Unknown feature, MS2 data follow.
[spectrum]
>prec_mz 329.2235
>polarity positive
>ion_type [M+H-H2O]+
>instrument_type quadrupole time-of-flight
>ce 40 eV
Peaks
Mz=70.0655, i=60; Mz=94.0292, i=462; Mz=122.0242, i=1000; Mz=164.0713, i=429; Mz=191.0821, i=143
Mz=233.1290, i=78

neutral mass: 346.2256
precursor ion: C20H29N2O2+
fragments: 233.1290 C13H17N2O2+; 191.0821 C10H11N2O2+; 164.0713 C9H10NO2+; 122.0242 C6H4NO2+; 94.0292 C5H4NO+
diagnostic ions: 70.0655 = pyrrolinium (proline/pyrrolidine immonium)
formula: C20H30N2O3
rdbe: 7
groups: amide; alcohol; pyridine; pyrrolidine
smiles: CC(C)Oc1ccc(C(=O)N2CCCC2C2CCCCC2(C)O)nc1
name: 1-methyl-2-{1-[5-(propan-2-yloxy)pyridine-2-carbonyl]pyrrolidin-2-yl}cyclohexan-1-ol
